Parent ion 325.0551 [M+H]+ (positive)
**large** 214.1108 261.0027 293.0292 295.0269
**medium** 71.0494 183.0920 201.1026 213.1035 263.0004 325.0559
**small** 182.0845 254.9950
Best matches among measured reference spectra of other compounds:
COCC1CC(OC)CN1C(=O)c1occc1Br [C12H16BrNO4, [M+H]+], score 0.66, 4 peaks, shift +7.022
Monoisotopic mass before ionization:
324.0473
Formula:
C14H17BrN2O2
Which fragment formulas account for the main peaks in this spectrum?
293.0292 C13H14BrN2O+; 261.0027 C12H10BrN2+; 214.1108 C13H14N2O+; 213.1035 C13H13N2O+; 201.1026 C12H13N2O+; 183.0920 C12H11N2+; 182.0845 C12H10N2+; 71.0494 C4H7O+
From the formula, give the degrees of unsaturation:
7
List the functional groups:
methoxy, aniline nitrogen, nitrile, benzene ring, pyrrolidine, aryl bromide
Give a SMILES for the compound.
COCC1CC(OC)CN1c1ccc(C#N)cc1Br
Instrument:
Bruker timsTOF Pro 2
Energy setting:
20 eV
CCS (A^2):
162.2
